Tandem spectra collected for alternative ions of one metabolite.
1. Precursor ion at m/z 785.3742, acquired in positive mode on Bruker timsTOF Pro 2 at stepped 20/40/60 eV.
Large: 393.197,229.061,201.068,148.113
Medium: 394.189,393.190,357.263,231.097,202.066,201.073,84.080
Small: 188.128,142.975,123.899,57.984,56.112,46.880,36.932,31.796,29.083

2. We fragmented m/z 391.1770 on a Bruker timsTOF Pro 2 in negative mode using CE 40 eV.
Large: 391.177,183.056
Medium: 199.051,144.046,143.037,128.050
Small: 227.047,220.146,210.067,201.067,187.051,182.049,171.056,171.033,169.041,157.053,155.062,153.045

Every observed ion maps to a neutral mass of 392.1835 from 785.3742 as [2M+H]+, 392.1843 from 391.1770 as [M-H]-.
What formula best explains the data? C22H24N4O3. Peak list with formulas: from the [M-H]- precursor, 199.051 C11H7N2O2-, 183.056 C11H7N2O-, 155.062 C10H7N2-, 144.046 C9H6NO-, 128.050 C9H6N-. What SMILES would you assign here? Cn1cccc1C1CCCCN1C(=O)CNC(=O)c1cnc2ccccc2c1O.
